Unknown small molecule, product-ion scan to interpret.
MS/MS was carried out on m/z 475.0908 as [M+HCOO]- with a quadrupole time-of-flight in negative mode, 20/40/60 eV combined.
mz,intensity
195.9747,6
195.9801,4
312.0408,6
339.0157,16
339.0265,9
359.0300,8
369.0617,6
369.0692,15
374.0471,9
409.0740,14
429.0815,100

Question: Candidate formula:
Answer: C19H18ClF3N2O4
Question: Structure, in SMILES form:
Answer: COc1cc2c(cc1OC)CN(C(=O)Cn1cc(C(F)(F)F)cc(Cl)c1=O)CC2
